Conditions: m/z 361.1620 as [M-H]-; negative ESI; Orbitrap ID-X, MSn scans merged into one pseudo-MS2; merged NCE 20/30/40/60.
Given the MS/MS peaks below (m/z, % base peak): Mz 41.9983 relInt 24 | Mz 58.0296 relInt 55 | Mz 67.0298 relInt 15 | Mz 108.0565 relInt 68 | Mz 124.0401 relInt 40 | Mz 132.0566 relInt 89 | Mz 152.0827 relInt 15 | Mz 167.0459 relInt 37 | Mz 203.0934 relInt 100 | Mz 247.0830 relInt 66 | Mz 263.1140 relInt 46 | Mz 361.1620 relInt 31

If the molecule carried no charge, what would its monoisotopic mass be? 362.1703
Q: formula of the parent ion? C16H21N6O4-
MS2 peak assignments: 263.1140 C12H15N4O3-, 247.0830 C11H11N4O3-, 203.0934 C10H11N4O-, 167.0459 C7H7N2O3-, 132.0566 C7H6N3-, 124.0401 C6H6NO2-, 108.0565 C5H6N3-, 58.0296 C2H4NO-
Suggest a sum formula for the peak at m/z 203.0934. C10H11N4O-
How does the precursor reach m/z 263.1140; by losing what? C4H6N2O
Are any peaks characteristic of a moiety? 41.9983 = cyanate
Provide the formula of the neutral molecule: C16H22N6O4
Double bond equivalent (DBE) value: 9
Assigned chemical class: Carboxylic acids and derivatives / Amino acids, peptides, and analogues
Natural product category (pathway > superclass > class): Amino acids and Peptides; Small peptides
Which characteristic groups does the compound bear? amide, lactam, pyrrolidine, imidazole
Output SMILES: NC(=O)C1CCCN1C(=O)C(Cc1cnc[nH]1)NC(=O)C1CCC(=O)N1
Which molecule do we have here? protirelin
Most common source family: Hominidae
